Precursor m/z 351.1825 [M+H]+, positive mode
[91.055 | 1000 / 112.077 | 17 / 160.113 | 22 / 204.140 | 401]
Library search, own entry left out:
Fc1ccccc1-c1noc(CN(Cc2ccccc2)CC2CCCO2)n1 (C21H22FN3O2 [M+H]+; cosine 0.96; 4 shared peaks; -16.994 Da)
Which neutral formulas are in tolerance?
C20H22N4O2 (+2.7 ppm), C10H20F2N10O2 (+3.8 ppm), C17H28F2O3S (+7.1 ppm); 44 CHNOPSFCl formulas within 10 ppm
Which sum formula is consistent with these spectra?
C20H22N4O2
Notes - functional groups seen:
tertiary amine; benzene ring; pyridine
Identify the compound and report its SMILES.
c1ccc(CN(Cc2nc(-c3cccnc3)no2)CC2CCCO2)cc1
Instrument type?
Bruker timsTOF Pro 2
Collision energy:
40 eV
CCS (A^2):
186.0
